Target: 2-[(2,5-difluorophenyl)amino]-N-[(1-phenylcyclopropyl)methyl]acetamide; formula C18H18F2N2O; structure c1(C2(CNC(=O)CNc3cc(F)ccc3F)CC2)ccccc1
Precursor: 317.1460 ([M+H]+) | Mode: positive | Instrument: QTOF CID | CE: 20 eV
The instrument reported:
S above 30% of base peak:
131.086, 142.047, 148.112
M 5-30%:
187.068, 317.147
W below 5%:
91.055, 103.055, 258.051
